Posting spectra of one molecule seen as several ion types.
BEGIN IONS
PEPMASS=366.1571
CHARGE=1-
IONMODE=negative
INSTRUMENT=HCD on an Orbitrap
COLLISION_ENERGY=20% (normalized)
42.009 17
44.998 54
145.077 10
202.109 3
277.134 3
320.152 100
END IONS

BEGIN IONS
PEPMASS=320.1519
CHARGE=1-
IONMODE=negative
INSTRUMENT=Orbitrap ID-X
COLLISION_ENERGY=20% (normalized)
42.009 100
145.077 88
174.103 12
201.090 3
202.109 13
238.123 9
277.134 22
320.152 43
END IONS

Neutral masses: 321.1589 from 366.1571 as [M+HCOO]-, 321.1592 from 320.1519 as [M-H]-.
- Candidate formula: C18H19N5O
- Which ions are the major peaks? from the [M-H]- precursor, 202.109 C10H12N5-
- Any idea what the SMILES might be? Cc1ccc(-n2nnnc2CNC(=O)Cc2ccccc2)cc1C
